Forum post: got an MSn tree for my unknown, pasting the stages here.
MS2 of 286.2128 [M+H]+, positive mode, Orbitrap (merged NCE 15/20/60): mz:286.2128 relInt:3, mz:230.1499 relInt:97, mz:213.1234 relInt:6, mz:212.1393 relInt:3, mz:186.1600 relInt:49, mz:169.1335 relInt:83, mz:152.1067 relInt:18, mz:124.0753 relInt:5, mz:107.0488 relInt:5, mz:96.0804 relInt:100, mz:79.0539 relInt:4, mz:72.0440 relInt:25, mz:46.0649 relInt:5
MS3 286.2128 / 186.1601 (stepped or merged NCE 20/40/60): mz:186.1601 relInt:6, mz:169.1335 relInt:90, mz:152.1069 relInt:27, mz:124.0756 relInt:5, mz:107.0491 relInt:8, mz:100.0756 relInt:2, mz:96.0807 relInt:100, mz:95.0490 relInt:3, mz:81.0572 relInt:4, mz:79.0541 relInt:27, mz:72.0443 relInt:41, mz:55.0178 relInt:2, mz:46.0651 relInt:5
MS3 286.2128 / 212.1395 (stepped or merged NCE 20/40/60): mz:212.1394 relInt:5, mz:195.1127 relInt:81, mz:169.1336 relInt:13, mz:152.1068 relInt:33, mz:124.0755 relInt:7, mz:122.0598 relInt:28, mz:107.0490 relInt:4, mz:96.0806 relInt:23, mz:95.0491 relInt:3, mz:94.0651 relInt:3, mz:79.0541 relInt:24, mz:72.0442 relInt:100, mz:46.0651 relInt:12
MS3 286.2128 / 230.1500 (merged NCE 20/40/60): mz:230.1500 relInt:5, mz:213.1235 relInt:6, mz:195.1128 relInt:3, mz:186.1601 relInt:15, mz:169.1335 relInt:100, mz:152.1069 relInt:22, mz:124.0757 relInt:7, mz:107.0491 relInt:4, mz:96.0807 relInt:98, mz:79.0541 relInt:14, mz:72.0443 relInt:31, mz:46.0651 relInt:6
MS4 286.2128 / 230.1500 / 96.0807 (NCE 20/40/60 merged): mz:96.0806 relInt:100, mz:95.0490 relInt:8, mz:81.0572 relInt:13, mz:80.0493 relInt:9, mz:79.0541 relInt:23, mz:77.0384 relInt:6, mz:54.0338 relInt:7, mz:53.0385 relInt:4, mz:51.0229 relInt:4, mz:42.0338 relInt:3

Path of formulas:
C14H28N3O3+, minus C5H8O2 gives C9H20N3O+
C14H28N3O3+, minus C4H10O gives C10H18N3O2+
C14H28N3O3+, minus C4H8 gives C10H20N3O3+, minus C4H10N2O3 gives C6H10N+
Formula	C14H27N3O3
Smiles	CN(C)C(=O)C1CCC(N)C(NC(=O)OC(C)(C)C)C1
